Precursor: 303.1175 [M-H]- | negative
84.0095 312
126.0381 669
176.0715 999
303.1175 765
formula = C16H20N2O2S
precursor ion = C16H19N2O2S-
rdbe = 8
smiles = CC(C)c1ncc(C(=O)NC(CO)Cc2ccccc2)s1
instrument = Bruker timsTOF Pro 2
collision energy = 20 eV
ccs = 178.5
